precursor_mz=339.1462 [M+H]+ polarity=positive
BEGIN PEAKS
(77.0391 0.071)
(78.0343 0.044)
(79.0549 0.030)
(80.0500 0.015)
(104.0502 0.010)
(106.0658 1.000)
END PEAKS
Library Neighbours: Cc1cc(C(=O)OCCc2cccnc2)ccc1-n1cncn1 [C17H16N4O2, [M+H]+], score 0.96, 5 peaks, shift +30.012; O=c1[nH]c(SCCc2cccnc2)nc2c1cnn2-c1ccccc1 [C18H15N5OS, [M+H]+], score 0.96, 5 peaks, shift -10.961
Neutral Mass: 338.1379
Candidate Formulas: C11H23F4N2O3P (+2.0 ppm), C18H18N4O3 (+3.1 ppm), C14H22F3N2O2P (+5.4 ppm), C13H16F2N8O (-7.7 ppm); 51 CHNOPSFCl formulas within 10 ppm
Formula: C18H18N4O3
Diagnostic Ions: 77.0391 = phenyl
Rdbe: 12
Smiles: CCn1c(=O)[nH]c2cc(C(=O)NCCc3ccncc3)ccc2c1=O
Instrument: Bruker timsTOF Pro 2
Collision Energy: 60 eV
Ccs: 191.9
